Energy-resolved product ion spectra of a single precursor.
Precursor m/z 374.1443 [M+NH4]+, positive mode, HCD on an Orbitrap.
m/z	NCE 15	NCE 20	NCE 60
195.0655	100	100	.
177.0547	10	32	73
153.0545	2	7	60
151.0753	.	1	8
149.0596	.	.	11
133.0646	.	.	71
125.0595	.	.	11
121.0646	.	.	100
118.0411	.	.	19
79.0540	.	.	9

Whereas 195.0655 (C10H11O4+) is the most intense fragment under gentle conditions, 121.0646 (C8H9O+) prevails under harsh ones.
Question: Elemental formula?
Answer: C16H20O9
Question: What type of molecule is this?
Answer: Organooxygen compounds / Carbohydrates and carbohydrate conjugates
Question: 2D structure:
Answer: COc1ccc(C=CC(=O)O)c(OC2OC(CO)C(O)C(O)C2O)c1
Question: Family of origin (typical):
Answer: Asteraceae
